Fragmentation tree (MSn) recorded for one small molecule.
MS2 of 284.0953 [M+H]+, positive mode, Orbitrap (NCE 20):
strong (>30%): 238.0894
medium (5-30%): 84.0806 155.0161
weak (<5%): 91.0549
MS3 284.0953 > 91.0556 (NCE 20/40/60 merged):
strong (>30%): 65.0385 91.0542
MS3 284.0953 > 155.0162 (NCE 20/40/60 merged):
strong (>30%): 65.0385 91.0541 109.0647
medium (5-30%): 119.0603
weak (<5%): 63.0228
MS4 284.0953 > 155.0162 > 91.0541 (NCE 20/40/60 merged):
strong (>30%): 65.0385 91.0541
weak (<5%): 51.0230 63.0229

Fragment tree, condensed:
C13H18NO4S+ -(C6H11NO2)-> C7H7O2S+ -(O2S)-> C7H7+
{"formula": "C13H17NO4S", "smiles": "c1cc(C)ccc1S(=O)(=O)N1CCCCC1C(=O)O", "name": "1-(Toluene-4-sulfonyl)-piperidine-2-carboxylic acid"}
